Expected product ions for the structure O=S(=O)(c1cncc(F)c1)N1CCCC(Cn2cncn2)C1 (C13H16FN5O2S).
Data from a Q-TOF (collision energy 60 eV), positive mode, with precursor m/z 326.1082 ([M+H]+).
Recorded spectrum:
```text
96.0250 | 100 <C5H3FN+>
76.0188 | 16
82.0658 | 9 <C5H8N+>
96.0817 | 6 <C6H10N+>
70.0409 | 3 <C2H4N3+>
68.0502 | 2 <C4H6N+>
```
CCS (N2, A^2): 172.2
